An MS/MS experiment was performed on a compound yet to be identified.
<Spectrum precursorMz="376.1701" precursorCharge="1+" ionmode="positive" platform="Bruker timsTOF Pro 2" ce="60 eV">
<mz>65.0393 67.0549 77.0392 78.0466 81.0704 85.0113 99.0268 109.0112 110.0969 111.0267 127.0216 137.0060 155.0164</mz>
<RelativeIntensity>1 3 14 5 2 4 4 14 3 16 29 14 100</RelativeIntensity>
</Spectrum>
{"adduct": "[M+H]+", "neutral_mass": "375.1617", "formula": "C19H25N3O3S", "rdbe": "9", "groups": "carboxylic acid; tertiary amine; pyrrolidine; thiophene", "smiles": "Cc1sc(C(=O)O)cc1CN1CC2CCCC2(c2nc(C(C)C)no2)C1"}
